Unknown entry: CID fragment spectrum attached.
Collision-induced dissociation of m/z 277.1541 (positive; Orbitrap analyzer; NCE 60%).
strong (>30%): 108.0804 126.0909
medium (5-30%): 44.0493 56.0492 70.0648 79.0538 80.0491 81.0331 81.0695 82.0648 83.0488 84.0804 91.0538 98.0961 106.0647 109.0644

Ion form [M+H]+; neutral M computed as 277.1541 - 1.0073 = 276.1468.
8 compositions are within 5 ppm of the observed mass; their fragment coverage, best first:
C9H21N6O2P +1.7 ppm, 100%
C15H20N2O3 -2.1 ppm, 100%
C8H17FN8O2 +3.5 ppm, 100%
C8H20N8OS -4.5 ppm, 100%
Parsimony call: C15H20N2O3 (-2.1 ppm, RDBE 7) beats C9H21N6O2P, which covers the fragments equally but needs more heteroatom kinds.
My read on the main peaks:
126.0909 C7H12NO+, loss of C8H9NO2
109.0644 C7H9O+, loss of C8H12N2O2
108.0804 C7H10N+, loss of C8H11NO3
83.0488 C5H7O+, loss of C10H14N2O2
81.0695 C6H9+, loss of C9H12N2O3
80.0491 C5H6N+, loss of C10H15NO3
79.0538 C6H7+, loss of C9H14N2O3
Match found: C15H20N2O3 / N1(C(=O)Nc2cccc(C)c2)CCCC(CC(=O)O)C1
